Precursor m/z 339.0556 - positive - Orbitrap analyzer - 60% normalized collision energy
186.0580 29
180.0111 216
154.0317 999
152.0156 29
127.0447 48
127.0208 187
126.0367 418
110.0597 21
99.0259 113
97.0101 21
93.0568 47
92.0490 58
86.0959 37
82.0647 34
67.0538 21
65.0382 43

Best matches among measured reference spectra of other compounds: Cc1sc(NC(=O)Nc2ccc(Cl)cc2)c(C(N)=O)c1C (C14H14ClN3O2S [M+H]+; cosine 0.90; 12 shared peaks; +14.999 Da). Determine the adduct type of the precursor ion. [M+H]+. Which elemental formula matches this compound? C15H15ClN2O3S. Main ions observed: 180.0111 C8H6NO2S+, 154.0317 C7H8NOS+, 127.0208 C6H7OS+, 126.0367 C6H8NS+, 92.0490 C6H6N+. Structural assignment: COC(=O)c1c(NC(=O)Nc2cccc(Cl)c2)sc(C)c1C.
